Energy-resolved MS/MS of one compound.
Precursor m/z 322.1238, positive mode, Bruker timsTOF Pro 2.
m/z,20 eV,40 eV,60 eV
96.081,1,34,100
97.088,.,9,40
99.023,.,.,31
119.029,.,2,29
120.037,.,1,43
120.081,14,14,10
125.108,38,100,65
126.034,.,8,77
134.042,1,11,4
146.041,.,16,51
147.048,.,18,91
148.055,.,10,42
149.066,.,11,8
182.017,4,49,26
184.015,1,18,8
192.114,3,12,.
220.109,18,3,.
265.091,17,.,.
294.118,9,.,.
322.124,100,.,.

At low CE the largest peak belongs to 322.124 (C15H18ClFN5+); by high CE, 96.081 (C6H10N+) is largest.
{"adduct": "[M+H]+", "fragments": "125.108 C7H13N2+, 96.081 C6H10N+", "formula": "C15H17ClFN5", "smiles": "c1c(CN2CCC3CNCC32)nnn1-c1ccc(F)c(Cl)c1"}
